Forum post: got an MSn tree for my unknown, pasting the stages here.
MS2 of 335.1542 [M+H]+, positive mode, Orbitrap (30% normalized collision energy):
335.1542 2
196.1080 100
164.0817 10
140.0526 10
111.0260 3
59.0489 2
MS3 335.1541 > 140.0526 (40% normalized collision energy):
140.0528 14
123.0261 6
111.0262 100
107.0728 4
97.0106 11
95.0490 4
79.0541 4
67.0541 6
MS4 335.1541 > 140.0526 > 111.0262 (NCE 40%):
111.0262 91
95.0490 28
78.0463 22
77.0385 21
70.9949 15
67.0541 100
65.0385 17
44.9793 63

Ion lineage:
C16H23N4O2S+ -(C9H13N3O2)-> C7H10NS+ -(CH3N)-> C6H7S+
Question: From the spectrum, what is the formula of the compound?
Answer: C16H22N4O2S
Question: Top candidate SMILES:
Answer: c12sccc1CN(C(=O)Nc1c(C)nn(CCOC)c1C)CC2
